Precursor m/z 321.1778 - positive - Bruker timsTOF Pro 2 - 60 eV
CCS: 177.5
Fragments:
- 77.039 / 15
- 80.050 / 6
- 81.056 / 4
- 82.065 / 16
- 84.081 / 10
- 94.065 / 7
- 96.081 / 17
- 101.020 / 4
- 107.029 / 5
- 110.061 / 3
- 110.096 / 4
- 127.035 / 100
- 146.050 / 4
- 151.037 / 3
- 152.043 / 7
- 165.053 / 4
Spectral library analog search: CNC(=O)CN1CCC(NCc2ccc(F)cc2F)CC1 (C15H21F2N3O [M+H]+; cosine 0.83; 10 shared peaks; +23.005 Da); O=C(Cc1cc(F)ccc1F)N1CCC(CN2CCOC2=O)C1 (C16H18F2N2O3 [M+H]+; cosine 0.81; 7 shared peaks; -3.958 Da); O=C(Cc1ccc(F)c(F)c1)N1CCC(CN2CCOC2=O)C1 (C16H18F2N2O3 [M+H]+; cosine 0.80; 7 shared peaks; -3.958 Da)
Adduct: [M+H]+
Which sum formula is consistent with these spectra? C18H22F2N2O
Neutral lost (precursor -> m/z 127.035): C11H18N2O
Identify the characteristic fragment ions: 84.081 = tetrahydropyridinium (piperidine type); 77.039 = phenyl
2D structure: O=C1CCC(NC2CC(c3cc(F)cc(F)c3)C2)C2(CCC2)N1
